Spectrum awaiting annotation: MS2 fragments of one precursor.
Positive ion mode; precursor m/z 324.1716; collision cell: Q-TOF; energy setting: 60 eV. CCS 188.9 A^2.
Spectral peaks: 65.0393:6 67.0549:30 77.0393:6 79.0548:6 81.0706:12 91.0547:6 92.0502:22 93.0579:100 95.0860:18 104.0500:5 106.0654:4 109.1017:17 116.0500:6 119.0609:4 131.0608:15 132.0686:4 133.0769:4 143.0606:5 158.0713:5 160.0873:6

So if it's [M+H]+, the molecule itself is 324.1716 - 1.0073 = 323.1643 Da.
formula_candidates=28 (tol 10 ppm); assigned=C19H21N3O2; error=+2.9 ppm; rdbe=11
Working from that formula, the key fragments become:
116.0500 C8H6N+, loss of C11H16N2O2
109.1017 C8H13+, loss of C11H9N3O2
95.0860 C7H11+, loss of C12H11N3O2
93.0579 C6H7N+, loss of C13H15N2O2
92.0502 C6H6N+, loss of C13H16N2O2
91.0547 C7H7+, loss of C12H15N3O2
81.0706 C6H9+, loss of C13H13N3O2
79.0548 C6H7+, loss of C13H15N3O2
67.0549 C5H7+, loss of C14H15N3O2
Result: 2-{bicyclo[2.2.1]heptan-2-yl}-N-[4-(pyrazin-2-yloxy)phenyl]acetamide | C19H21N3O2 | O=C(CC1CC2CCC1C2)Nc1ccc(Oc2cnccn2)cc1
